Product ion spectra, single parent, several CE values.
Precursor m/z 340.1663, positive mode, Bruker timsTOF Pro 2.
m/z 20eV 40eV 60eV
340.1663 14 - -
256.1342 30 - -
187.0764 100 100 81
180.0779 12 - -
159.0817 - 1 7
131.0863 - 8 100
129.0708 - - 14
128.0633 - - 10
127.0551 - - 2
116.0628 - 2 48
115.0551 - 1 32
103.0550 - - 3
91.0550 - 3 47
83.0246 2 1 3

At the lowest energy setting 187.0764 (C12H11O2+) is the base peak; at the highest, 131.0863 (C10H11+) is.
Fragmented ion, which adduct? [M+H]+
Neutral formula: C19H21N3O3
Predicted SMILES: Cc1noc(C2CCCN2C(=O)c2oc3c(C)ccc(C)c3c2C)n1
